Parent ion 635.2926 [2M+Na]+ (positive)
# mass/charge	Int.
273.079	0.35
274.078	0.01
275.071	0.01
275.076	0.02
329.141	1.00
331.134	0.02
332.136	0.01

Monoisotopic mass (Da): 306.1514. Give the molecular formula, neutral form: C15H22N4OS. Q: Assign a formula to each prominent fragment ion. 329.141 C15H22N4NaOS+, 273.079 C11H14N4NaOS+. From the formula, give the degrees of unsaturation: 7. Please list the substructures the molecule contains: amide; pyrazole; thiazole. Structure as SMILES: Cc1csc(NC(=O)c2cc(C(C)C)n(C(C)(C)C)n2)n1. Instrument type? Bruker timsTOF Pro 2. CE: 60 eV. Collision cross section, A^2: 273.3.
